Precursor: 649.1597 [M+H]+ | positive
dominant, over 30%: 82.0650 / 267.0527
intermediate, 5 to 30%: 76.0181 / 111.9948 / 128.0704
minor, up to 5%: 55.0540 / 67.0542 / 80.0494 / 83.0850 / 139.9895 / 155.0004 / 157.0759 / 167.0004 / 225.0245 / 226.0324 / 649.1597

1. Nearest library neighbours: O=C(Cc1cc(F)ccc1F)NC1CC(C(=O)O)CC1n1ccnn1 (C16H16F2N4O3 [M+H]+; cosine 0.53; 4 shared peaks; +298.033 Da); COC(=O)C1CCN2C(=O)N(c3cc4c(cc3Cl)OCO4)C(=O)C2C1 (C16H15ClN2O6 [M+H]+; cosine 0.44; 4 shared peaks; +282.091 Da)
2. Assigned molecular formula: C29H34Cl2N6O3S2
3. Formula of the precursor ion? C29H35Cl2N6O3S2+
4. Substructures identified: carboxylic acid, amide, tertiary amine, pyridine, piperidine, piperazine, thiophene
5. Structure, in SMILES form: O=C(Nc1nc(-c2cc(Cl)cs2)c(N2CCN(C3CCCCC3)CC2)s1)c1cnc(N2CCC(C(=O)O)CC2)c(Cl)c1
6. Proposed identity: Avatrombopag
7. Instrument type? Orbitrap ID-X, MSn scans merged into one pseudo-MS2
8. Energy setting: NCE 20/40/45/60 merged
